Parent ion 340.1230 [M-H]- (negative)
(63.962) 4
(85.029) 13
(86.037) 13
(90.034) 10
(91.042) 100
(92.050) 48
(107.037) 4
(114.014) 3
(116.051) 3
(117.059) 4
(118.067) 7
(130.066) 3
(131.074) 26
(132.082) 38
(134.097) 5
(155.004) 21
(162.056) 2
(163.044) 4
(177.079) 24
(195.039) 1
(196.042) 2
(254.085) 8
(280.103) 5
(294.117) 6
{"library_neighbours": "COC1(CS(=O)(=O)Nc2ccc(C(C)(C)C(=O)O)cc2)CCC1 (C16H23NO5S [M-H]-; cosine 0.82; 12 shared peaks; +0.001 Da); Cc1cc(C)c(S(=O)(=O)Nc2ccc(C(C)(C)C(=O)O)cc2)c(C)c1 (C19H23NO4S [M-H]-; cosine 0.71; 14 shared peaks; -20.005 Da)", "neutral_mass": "341.1297", "formula": "C16H23NO5S", "rdbe": "6", "smiles": "c1cc(NS(=O)(=O)CC2CCCCO2)ccc1C(C)(C)C(=O)O", "instrument": "Bruker timsTOF Pro 2", "collision_energy": "60 eV", "ccs": "184.9"}
